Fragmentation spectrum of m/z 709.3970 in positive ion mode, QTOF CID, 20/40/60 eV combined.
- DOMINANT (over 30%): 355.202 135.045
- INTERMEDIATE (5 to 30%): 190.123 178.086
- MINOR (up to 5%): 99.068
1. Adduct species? [2M+H]+
2. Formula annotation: C21H26N2O3
3. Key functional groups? amide; alcohol; tertiary amine; benzene ring; morpholine
4. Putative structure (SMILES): CN(CC1OCCN(C)C1c1ccccc1)C(=O)c1cccc(CO)c1
